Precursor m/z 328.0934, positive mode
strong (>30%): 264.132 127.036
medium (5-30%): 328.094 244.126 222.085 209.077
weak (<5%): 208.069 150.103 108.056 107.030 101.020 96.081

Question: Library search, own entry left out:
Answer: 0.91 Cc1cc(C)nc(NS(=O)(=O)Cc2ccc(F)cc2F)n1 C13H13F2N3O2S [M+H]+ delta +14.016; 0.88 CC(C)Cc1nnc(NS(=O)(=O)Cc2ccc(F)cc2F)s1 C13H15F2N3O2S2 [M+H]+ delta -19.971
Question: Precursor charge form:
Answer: [M+H]+
Question: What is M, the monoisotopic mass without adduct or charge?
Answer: 327.0853
Question: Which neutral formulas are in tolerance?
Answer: C14H15F2N3O2S (+2.5 ppm), C9H18FN5O3S2 (+8.0 ppm), C9H18N3O8P (+9.1 ppm); 70 CHNOPSFCl formulas within 10 ppm
Question: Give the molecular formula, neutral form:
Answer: C14H15F2N3O2S
Question: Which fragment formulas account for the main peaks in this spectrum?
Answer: 127.036 C7H5F2+, 107.030 C7H4F+
Question: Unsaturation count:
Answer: 8
Question: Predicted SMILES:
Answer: O=S(=O)(Cc1ccc(F)cc1F)c1nnc2n1CCCCC2
Question: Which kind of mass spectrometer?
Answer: Bruker timsTOF Pro 2
Question: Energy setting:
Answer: stepped 20/40/60 eV
Question: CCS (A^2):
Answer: 165.0
